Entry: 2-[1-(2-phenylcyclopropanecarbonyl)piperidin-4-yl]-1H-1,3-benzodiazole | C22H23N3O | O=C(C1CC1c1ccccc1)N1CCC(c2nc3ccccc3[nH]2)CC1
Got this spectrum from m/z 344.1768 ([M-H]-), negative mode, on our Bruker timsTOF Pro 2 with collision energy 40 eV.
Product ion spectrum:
strong (>30%): 200.1194
medium (5-30%): 344.1785 183.0934 171.0925 160.0772
weak (<5%): 198.1043 156.0691 143.0609
